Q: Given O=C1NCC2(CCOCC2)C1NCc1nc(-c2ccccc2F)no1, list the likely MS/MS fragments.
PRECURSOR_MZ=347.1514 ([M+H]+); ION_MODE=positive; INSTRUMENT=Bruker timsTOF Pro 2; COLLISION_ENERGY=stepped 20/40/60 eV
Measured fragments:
82.0656	4
108.0813	18
111.0684	8
126.0917	49
137.0515	8
155.1184	5
183.1135	100
347.1518	23
CCS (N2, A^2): 178.1
